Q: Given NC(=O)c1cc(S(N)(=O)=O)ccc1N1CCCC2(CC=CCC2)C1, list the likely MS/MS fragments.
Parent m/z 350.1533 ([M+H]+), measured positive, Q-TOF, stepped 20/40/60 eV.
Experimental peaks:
Big peaks [>30%]: m/z 279.0813 [C13H15N2O3S+], 350.1550 [C17H24N3O3S+], 333.1274 [C17H21N2O3S+]
Mid-size peaks [5-30%]: m/z 199.1003 [C13H13NO+]
Small peaks [<5%]: m/z 181.0894, 157.0894, 130.0664, 239.0493 [C10H11N2O3S+]
